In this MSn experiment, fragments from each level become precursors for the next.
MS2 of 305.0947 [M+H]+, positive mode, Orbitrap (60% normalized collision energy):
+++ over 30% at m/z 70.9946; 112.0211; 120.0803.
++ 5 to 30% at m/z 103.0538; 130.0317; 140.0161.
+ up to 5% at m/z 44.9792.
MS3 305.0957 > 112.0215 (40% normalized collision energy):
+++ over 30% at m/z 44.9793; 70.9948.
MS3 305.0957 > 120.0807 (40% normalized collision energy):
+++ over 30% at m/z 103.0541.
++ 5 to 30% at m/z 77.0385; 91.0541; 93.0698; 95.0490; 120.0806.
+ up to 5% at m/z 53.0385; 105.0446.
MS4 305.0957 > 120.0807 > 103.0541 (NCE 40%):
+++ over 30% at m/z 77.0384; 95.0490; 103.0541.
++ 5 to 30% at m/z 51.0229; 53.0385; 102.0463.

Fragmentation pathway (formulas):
C15H17N2O3S+ -(C10H11NO3)-> C5H6NS+
C15H17N2O3S+ -(C7H7NO3S)-> C8H10N+ -(H3N)-> C8H7+
FORMULA	C15H16N2O3S
SMILES	Cc1nc(CC(=O)NC(Cc2ccccc2)C(=O)O)cs1
NAME	EiM08-15093
